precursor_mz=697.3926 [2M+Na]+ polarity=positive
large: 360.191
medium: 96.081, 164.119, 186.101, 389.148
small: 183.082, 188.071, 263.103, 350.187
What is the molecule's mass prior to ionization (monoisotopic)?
337.2015
Write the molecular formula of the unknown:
C18H23N7
Product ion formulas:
360.191 C18H23N7Na+; 186.101 C9H13N3Na+; 164.119 C9H14N3+; 96.081 C6H10N+
Any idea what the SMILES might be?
Cc1cccc(C)c1-n1nnnc1CN1CCCC1Cn1cccn1
Instrument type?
Bruker timsTOF Pro 2
Collision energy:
stepped 20/40/60 eV
Collision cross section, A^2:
257.5
